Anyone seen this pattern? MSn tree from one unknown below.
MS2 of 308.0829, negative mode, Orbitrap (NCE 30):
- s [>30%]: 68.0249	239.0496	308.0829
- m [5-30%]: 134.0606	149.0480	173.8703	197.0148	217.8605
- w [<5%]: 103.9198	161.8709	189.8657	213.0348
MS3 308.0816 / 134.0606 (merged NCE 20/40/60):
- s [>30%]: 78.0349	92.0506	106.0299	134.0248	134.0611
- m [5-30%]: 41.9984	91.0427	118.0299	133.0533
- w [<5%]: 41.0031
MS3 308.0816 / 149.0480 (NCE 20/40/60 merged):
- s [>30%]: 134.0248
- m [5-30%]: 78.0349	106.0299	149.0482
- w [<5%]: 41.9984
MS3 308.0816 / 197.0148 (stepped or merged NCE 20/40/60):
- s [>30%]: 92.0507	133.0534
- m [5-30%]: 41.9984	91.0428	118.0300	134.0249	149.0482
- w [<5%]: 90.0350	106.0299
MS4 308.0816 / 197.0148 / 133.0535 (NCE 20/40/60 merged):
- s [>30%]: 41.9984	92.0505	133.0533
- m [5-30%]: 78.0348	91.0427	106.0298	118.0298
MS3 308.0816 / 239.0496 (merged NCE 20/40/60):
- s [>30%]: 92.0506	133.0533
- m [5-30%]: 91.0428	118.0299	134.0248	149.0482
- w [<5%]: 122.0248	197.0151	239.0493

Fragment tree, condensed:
C12H14N5O3S-, minus C4H6N4O2S gives C8H8NO-
C12H14N5O3S-, minus C2H3N3 gives C10H11N2O3S-
1. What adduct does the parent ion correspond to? [M-H]-
2. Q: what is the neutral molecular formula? C12H15N5O3S
3. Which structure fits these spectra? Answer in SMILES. CC(=O)Nc1ccc(S(=O)(=O)NCCn2cncn2)cc1
